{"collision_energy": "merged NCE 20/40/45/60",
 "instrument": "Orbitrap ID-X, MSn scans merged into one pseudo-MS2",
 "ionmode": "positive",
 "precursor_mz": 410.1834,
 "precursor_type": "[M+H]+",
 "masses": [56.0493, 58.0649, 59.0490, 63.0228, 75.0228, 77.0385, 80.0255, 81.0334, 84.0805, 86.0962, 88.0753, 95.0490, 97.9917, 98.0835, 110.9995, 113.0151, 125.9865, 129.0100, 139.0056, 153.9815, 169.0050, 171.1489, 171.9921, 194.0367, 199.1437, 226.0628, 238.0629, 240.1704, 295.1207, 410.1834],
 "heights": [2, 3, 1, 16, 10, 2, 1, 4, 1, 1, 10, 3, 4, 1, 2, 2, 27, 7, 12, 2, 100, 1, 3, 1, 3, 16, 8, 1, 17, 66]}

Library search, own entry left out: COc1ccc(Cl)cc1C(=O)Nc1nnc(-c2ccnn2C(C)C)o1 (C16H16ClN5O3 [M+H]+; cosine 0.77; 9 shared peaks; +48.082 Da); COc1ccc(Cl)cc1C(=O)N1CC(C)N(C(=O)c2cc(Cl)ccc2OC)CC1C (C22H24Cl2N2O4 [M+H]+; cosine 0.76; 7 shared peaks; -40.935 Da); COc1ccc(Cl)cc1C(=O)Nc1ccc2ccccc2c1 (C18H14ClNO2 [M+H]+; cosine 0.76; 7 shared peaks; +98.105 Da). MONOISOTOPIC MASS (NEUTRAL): 409.1768. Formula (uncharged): C20H28ClN3O4. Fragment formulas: 295.1207 C15H20ClN2O2+, 238.0629 C12H13ClNO2+, 226.0628 C11H13ClNO2+, 169.0050 C8H6ClO2+, 125.9865 C6H3ClO+, 88.0753 C4H10NO+, 75.0228 C6H3+, 63.0228 C5H3+. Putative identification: 3-[4-(5-CHLORO-2-METHOXYBENZOYL)-1,4-DIAZEPAN-1-YL]-1-(2-METHOXYETHYL)PYRROLIDIN-2-ONE. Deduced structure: COCCN1CCC(N2CCCN(C(=O)c3cc(Cl)ccc3OC)CC2)C1=O.
